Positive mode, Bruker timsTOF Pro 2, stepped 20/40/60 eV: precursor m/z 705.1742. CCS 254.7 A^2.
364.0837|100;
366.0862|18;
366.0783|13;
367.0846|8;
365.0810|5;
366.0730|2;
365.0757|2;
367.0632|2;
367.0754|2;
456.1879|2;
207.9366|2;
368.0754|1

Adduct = [2M+Na]+
Formula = C18H16ClN3O2
Rdbe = 12
